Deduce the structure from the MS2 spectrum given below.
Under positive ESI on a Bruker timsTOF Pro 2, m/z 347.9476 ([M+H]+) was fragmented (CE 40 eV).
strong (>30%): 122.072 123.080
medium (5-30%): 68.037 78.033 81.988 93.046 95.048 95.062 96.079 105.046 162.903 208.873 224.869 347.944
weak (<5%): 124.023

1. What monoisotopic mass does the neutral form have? 346.9398
2. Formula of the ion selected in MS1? C10H11BrN3O2S2+
3. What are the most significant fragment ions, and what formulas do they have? 224.869 C4H2BrO2S2+, 208.873 C4H2BrOS2+, 122.072 C6H8N3+
4. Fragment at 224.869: C4H2BrO2S2+
5. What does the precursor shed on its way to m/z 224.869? C6H9N3
6. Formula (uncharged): C10H10BrN3O2S2
7. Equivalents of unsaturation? 7
8. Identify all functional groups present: aniline nitrogen; sulfonamide; thiophene; pyrazole; aryl bromide
9. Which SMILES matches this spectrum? O=S(=O)(c1sccc1Br)N1CCCc2n[nH]cc21
10. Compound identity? 4-[(3-bromothiophen-2-yl)sulfonyl]-2H,4H,5H,6H,7H-pyrazolo[4,3-b]pyridine
